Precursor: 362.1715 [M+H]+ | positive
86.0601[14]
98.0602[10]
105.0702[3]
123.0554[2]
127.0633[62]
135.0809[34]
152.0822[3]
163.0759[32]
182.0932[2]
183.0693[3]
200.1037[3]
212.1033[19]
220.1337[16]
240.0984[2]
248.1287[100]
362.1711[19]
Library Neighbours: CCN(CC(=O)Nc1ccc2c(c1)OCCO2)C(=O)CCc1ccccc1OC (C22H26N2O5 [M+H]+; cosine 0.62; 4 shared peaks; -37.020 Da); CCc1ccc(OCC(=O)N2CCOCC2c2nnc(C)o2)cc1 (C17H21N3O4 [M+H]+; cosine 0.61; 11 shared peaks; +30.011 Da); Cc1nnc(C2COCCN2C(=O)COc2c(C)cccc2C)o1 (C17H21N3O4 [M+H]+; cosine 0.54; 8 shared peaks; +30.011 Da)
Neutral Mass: 361.1638
Candidate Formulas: C18H23N3O5 (+1.3 ppm), C11H28FN5O3S2 (+6.8 ppm), C17H24N5O2P (-7.0 ppm), C13H21F2N7O3 (-8.8 ppm), C14H27N5O2S2 (+10.0 ppm); 66 CHNOPSFCl formulas within 10 ppm
Formula: C18H23N3O5
Fragments: 248.1287 C14H18NO3+, 135.0809 C9H11O+, 127.0633 C6H9NO2+
Smiles: c1(COC)nc(C2COCCN2C(=O)COc2c(C)cccc2C)no1
Instrument: Bruker timsTOF Pro 2
Collision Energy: 20 eV
Ccs: 187.8
